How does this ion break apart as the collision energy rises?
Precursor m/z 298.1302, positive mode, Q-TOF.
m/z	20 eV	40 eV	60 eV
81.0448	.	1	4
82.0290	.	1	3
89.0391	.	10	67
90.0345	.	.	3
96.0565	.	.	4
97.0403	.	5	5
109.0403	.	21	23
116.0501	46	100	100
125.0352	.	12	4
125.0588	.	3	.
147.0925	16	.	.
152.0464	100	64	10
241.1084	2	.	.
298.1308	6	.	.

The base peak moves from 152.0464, C6H6N3O2+, at the lowest energy to 116.0501, C8H6N+, at the highest.
- Precursor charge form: [M+H]+
- Major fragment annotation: 152.0464 C6H6N3O2+; 147.0925 C9H11N2+; 116.0501 C8H6N+; 109.0403 C5H5N2O+; 89.0391 C7H5+
- Which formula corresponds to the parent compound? C15H15N5O2
- Canonical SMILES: CN(Cc1ccc(C#N)cc1)C(=O)Nc1nccn(C)c1=O
- Which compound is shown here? 3-[(4-cyanophenyl)methyl]-3-methyl-1-(4-methyl-3-oxo-3,4-dihydropyrazin-2-yl)urea
